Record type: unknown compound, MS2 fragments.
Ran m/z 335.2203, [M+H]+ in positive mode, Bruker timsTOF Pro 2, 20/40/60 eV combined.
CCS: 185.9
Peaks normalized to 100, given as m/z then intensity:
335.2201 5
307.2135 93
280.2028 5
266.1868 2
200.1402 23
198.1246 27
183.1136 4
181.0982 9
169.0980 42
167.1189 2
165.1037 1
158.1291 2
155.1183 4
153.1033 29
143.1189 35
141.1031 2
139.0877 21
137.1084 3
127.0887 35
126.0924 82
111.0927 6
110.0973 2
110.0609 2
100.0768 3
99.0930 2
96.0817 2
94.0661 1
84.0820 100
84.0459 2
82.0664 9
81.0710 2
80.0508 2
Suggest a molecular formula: C16H26N6O2
Molecular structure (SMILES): C1CCCC(c2nnnn2CC(=O)N2CCCC(NC(C)=O)C2)C1
